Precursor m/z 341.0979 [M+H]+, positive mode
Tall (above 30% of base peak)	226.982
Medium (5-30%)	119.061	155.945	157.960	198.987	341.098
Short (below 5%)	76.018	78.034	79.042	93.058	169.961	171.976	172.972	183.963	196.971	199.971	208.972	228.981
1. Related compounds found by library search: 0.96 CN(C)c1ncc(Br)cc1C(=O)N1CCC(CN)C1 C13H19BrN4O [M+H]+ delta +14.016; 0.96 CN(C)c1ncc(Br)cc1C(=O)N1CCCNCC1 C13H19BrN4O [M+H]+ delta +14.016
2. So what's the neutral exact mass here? 340.0899
3. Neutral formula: C14H21BrN4O
4. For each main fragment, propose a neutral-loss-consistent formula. 226.982 C8H8BrN2O+; 198.987 C7H8BrN2+; 169.961 C6H5BrN+; 157.960 C5H5BrN+; 155.945 C5H3BrN+; 119.061 C7H7N2+
5. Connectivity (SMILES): CC1CN(C(=O)c2cc(Br)cnc2N(C)C)CC(C)N1
6. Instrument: Bruker timsTOF Pro 2
7. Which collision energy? 20/40/60 eV combined
8. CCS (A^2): 170.3
